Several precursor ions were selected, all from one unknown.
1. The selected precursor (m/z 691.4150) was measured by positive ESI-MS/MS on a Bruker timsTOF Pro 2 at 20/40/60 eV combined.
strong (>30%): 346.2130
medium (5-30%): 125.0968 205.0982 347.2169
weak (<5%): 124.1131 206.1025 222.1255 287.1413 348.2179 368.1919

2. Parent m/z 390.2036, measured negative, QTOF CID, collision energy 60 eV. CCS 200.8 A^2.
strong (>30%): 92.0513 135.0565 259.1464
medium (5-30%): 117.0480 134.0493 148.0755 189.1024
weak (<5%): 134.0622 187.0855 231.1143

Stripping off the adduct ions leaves 345.2039 from 691.4150 as [2M+H]+; 345.2054 from 390.2036 as [M+HCOO]-.
{"formula": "C19H27N3O3", "fragments": "from the [M+HCOO]- precursor, 259.1464 C15H19N2O2-, 135.0565 C7H7N2O-, 134.0493 C7H6N2O-, 117.0480 C7H5N2-, 92.0513 C6H6N-", "smiles": "CC(C)NC(=O)Nc1cccc(C(=O)NC2(C)CCOC2C2CC2)c1"}
